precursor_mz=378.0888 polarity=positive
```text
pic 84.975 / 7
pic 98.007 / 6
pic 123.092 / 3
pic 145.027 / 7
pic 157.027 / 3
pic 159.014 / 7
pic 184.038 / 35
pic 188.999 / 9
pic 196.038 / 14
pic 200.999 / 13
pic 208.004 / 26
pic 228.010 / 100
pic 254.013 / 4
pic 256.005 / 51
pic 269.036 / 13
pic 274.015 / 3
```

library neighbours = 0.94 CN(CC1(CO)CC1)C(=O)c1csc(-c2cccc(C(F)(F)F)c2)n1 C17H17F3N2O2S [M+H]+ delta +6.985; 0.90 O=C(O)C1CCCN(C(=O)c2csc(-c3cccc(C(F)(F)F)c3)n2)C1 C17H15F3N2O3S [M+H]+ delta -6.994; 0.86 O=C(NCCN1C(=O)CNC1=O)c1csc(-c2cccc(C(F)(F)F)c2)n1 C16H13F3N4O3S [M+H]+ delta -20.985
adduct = [M+H]+
neutral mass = 377.0810
formula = C18H14F3N3OS
fragments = 269.036 C12H8F3N2S+; 256.005 C11H5F3NOS+; 228.010 C10H5F3NS+
groups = amide; benzene ring; pyridine; thiazole; trifluoromethyl
smiles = Cc1cccc(N(C)C(=O)c2csc(-c3cccc(C(F)(F)F)c3)n2)n1
name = N-methyl-N-(6-methylpyridin-2-yl)-2-[3-(trifluoromethyl)phenyl]-1,3-thiazole-4-carboxamide
instrument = Bruker timsTOF Pro 2
collision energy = 60 eV
ccs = 187.3
